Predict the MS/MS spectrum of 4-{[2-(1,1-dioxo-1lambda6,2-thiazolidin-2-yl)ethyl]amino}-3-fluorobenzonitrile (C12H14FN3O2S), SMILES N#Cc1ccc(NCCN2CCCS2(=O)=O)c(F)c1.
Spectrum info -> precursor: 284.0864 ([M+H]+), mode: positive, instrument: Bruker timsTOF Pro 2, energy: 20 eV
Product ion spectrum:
148.043   1.00 | 163.067   0.76 | 284.084   0.21 | 84.080   0.09 | 150.041   0.04 | 164.077   0.02 | 164.066   0.02 | 82.064   0.02 | 116.050   0.02
CCS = 162.6
